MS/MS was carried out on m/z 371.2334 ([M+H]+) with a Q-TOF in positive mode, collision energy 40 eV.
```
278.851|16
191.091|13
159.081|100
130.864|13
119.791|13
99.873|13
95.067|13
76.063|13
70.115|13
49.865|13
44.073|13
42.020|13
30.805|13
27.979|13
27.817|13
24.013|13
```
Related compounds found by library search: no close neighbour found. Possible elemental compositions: C22H30N2O3 (+1.3 ppm), C20H32F2N2S (+1.9 ppm), C12H28F2N8O3 (+2.4 ppm), C18H26N8O (+8.6 ppm); 43 CHNOPSFCl formulas within 10 ppm. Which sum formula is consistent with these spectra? C22H30N2O3. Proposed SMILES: CC(=O)N1CCN(Cc2cc3cc(C)c(C)cc3o2)CCC12CCOCC2.
